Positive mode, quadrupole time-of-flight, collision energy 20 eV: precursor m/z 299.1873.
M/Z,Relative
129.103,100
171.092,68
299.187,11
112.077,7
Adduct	[M+H]+
Neutral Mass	298.1794
Formula	C17H22N4O
Smiles	c1(-c2[nH]ncc2CN2CCC(CC(N)=O)C2)cccc(C)c1
